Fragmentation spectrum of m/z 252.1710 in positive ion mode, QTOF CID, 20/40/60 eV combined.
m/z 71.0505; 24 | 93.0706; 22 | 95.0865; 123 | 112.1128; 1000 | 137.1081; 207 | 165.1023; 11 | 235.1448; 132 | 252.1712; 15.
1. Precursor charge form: [M+H]+
2. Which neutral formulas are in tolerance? C13H21N3O2 (+1.4 ppm), C10H22FN3O3 (-3.2 ppm), C12H26ClNO2 (-5.9 ppm); 5 CHNOPSFCl formulas within 10 ppm
3. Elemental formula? C13H21N3O2
4. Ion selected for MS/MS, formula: C13H22N3O2+
5. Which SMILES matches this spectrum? NC1(c2noc(C3CCCO3)n2)CCCCCC1
